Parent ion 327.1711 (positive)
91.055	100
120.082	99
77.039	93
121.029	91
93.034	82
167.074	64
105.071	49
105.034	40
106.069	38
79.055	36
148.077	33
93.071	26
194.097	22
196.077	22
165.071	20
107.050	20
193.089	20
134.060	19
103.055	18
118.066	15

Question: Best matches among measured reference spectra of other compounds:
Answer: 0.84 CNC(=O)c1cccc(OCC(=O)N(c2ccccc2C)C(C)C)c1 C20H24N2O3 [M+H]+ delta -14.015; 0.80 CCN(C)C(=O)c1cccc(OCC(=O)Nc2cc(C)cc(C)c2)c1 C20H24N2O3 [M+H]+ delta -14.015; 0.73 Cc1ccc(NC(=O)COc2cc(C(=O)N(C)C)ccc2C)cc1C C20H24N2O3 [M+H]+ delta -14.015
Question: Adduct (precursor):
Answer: [M+H]+
Question: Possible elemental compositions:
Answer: C10H24FN6O3P (+2.1 ppm), C19H22N2O3 (+2.4 ppm), C14H28F2N2S2 (-7.3 ppm); 40 CHNOPSFCl formulas within 10 ppm
Question: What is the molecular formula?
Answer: C19H22N2O3
Question: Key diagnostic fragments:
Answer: 105.034 = benzoyl; 77.039 = phenyl
Question: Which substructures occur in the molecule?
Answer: amide, benzene ring
Question: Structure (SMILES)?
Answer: CCN(C)C(=O)c1cccc(OCC(=O)Nc2ccc(C)cc2)c1
Question: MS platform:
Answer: Bruker timsTOF Pro 2
Question: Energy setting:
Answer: 60 eV
Question: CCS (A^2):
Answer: 179.1
